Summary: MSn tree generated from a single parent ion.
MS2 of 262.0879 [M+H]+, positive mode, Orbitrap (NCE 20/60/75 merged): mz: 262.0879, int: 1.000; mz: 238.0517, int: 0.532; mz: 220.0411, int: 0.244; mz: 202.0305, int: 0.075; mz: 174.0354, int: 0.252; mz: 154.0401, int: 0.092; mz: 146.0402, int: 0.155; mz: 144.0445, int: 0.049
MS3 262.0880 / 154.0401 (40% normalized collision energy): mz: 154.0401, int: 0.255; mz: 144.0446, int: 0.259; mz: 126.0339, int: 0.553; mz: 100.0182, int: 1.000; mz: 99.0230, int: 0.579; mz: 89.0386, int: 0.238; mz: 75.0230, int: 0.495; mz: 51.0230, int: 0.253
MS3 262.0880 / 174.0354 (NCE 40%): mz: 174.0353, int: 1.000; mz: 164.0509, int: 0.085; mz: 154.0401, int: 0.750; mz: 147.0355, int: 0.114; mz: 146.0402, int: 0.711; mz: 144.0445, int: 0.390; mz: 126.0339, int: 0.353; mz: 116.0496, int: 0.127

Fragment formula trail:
C14H13FNO3+, minus C4H8O2 gives C10H5FNO+
Question: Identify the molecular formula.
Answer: C14H12FNO3
Question: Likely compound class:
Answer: Quinoline carboxylic acids
Question: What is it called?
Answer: flumequine
Question: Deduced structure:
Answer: CC1CCc2cc(F)cc3c(=O)c(C(=O)O)cn1c23
